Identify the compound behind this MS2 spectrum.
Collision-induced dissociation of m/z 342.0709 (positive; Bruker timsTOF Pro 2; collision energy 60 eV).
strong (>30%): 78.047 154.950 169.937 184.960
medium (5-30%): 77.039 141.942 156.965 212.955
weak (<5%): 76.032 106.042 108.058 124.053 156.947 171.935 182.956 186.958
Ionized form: [M+H]+
Neutral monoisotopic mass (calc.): 341.0627
Note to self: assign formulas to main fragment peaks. 212.955 C8H6BrO2+; 184.960 C7H6BrO+; 169.937 C6H3BrO+; 156.965 C6H6Br+; 154.950 C6H4Br+; 141.942 C5H3Br+; 78.047 C6H6+; 77.039 C6H5+
Which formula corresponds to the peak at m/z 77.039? C6H5+
Diagnostic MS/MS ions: 77.039 = phenyl
What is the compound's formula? C15H20BrNO3
Rings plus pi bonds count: 6
Which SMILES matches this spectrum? COc1ccc(Br)c(C(=O)NC2CC(OC(C)C)C2)c1
